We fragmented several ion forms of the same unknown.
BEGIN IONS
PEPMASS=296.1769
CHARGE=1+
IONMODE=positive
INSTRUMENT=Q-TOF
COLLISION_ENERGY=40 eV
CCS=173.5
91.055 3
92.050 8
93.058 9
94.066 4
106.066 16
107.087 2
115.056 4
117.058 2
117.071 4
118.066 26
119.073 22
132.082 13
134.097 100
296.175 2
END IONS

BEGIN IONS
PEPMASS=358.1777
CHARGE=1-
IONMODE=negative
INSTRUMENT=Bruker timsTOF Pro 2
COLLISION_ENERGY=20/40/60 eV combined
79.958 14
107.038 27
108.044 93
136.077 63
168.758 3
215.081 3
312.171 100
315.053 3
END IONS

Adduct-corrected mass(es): 313.1802 from 296.1769 as [M+H-H2O]+, 313.1795 from 358.1777 as [M+HCOO]-.
1. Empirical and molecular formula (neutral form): C18H23N3O2
2. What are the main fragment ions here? from the [M+HCOO]- precursor, 312.171 C18H22N3O2-; 136.077 C8H10NO-; 108.044 C6H6NO-; 107.038 C6H5NO-
3. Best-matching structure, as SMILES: CCOc1cccc(CC(=O)NC(C)CNc2ccccc2)n1
